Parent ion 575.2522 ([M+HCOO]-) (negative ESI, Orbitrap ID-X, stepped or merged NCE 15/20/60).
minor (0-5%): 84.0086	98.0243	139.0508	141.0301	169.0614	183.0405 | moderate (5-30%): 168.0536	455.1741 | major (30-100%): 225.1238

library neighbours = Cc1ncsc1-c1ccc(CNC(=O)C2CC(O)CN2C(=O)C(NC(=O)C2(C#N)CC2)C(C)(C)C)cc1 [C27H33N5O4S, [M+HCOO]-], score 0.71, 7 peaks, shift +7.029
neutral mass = 530.2563
candidate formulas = C19H37ClF2N8O5 (-0.7 ppm), C21H40ClFN4O8 (+4.0 ppm), C27H38N4O5S (-4.3 ppm); 150 CHNOPSFCl formulas within 5 ppm
formula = C27H38N4O5S
name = (S,R,S)-AHPC-Boc
smiles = O=C(NCc1ccc(-c2scnc2C)cc1)C1CC(O)CN1C(=O)C(NC(=O)OC(C)(C)C)C(C)(C)C
